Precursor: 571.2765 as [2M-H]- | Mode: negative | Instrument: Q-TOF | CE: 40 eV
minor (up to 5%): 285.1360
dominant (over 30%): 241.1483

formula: C15H18N4O2
smiles: c1(C(C)N2Cc3ccccc3C(C(=O)O)C2)nc(C)n[nH]1
